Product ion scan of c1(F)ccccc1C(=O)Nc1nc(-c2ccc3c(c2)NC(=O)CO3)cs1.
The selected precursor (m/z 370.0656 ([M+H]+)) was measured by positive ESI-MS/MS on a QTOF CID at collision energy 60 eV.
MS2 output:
strong (>30%): 123.025 95.030 [C6H4F+]
medium (5-30%): 75.024 74.016
weak (<5%): 146.007
Collision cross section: 186.1
